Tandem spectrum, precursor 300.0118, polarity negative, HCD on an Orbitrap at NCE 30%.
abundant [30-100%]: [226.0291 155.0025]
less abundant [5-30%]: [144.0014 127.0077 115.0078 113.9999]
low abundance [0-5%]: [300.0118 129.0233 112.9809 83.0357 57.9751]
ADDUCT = [M-H]-
NEUTRAL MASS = 301.0200
PRECURSOR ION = C10H8ClFN5OS-
FORMULA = C10H9ClFN5OS
RDBE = 8
CLASS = Anilides
GROUPS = amide; thioether; benzene ring; aryl fluoride; aryl chloride
SMILES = O=C(CSc1n[nH]c(N)n1)Nc1ccc(F)c(Cl)c1
